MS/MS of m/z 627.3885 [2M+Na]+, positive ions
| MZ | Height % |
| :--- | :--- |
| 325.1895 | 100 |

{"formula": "C18H26N2O2", "rdbe": "7", "instrument": "Bruker timsTOF Pro 2", "collision_energy": "40 eV", "ccs": "256.6"}
